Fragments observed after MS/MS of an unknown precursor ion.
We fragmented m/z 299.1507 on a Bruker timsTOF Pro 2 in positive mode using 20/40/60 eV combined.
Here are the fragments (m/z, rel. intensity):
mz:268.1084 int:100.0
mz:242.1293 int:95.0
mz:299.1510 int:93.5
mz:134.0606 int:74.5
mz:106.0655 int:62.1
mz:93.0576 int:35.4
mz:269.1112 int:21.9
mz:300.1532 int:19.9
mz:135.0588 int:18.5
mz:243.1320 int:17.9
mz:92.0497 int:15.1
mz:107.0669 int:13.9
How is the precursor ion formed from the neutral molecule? [M+H]+. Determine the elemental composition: C16H18N4O2. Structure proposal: CNC(=O)Nc1ccc(NC(=O)CCc2cccnc2)cc1.
